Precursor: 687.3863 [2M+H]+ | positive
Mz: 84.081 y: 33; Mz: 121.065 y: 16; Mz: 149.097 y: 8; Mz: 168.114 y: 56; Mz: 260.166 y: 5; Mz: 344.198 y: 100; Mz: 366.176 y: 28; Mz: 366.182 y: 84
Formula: C19H25N3O3
Precursor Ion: C38H51N6O6+
Smiles: COc1ccc(CC(C)C(=O)N2CCCCC2c2noc(C)n2)cc1
Instrument: Bruker timsTOF Pro 2
Collision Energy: stepped 20/40/60 eV
Ccs: 256.6
